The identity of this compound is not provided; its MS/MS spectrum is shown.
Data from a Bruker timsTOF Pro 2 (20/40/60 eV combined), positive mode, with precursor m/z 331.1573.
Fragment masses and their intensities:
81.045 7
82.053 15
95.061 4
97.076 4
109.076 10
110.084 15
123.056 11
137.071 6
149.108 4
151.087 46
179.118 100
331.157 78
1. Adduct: [M+H]+
2. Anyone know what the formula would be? C17H19FN4O2
3. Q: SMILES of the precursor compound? CCn1ccnc1C1OCCCC1Nc1nc2cc(F)ccc2o1
